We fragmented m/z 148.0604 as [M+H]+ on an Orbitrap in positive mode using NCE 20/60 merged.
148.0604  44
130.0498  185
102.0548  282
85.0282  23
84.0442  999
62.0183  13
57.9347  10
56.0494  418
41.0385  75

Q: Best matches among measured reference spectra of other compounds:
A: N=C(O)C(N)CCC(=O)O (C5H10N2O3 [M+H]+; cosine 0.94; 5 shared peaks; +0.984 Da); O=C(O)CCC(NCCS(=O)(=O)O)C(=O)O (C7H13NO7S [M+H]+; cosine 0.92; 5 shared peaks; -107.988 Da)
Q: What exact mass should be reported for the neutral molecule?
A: 147.0532
Q: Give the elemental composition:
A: C5H9NO4
Q: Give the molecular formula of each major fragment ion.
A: 102.0548 C4H8NO2+; 84.0442 C4H6NO+; 56.0494 C3H6N+
Q: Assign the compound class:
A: Amino acids, peptides, and analogues
Q: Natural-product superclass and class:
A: Amino acids and Peptides / Small peptides
Q: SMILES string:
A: NC(CCC(=O)O)C(=O)O
